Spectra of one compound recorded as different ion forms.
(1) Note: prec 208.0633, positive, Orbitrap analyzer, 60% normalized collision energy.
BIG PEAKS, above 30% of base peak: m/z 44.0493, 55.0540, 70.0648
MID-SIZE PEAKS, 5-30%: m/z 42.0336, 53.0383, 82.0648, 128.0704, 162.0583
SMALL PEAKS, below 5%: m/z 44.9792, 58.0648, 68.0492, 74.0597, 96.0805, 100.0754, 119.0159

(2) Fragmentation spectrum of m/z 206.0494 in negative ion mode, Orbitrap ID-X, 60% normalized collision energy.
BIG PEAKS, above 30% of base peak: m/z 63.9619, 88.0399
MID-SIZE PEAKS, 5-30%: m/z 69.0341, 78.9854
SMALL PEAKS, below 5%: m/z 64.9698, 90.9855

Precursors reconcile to 207.0560 from 208.0633 as [M+H]+; 207.0567 from 206.0494 as [M-H]-.
Suggest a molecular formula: C7H13NO4S. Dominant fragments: from the [M+H]+ precursor, 162.0583 C6H12NO2S+; 128.0704 C6H10NO2+; 70.0648 C4H8N+; 55.0540 C4H7+; 44.0493 C2H6N+. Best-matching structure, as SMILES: CN(CC(=O)O)C1CCS(=O)(=O)C1.
